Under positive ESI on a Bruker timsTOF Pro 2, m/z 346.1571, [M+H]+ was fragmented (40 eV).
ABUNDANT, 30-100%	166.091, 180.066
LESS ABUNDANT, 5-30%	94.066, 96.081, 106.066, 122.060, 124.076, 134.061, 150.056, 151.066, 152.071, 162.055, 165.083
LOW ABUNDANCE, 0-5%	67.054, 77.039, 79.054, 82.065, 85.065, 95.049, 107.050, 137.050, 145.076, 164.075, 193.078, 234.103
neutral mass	345.1489
precursor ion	C18H21FN3O3+
fragments	180.066 C9H10NO3+; 166.091 C9H11FN2+; 165.083 C9H10FN2+
formula	C18H20FN3O3
rdbe	10
groups	amide; aniline nitrogen; benzene ring; aryl fluoride
smiles	CN1CCN(C(=O)c2coc(C3CCOCC3)n2)c2cc(F)ccc21
